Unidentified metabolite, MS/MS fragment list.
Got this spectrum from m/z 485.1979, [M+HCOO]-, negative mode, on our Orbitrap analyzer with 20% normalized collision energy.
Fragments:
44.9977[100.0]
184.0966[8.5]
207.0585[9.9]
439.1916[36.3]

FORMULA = C22H28N6O2S
SMILES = C1(C)CC(C)CN(c2nccn3c(=O)n(CC(=O)NCc4ccc(SC)cc4)nc23)C1
